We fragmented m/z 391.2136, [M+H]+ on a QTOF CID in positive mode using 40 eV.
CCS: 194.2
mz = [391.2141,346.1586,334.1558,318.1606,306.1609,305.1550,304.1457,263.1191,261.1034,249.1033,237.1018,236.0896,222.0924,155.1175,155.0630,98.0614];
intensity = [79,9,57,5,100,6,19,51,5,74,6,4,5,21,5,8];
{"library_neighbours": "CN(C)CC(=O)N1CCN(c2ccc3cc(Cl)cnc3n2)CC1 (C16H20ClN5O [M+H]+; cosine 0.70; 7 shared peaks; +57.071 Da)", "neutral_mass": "390.2056", "formula": "C23H26N4O2", "smiles": "CN(C)CC(=O)N1CCN(c2ccnc3ccc(Oc4ccccc4)cc23)CC1"}
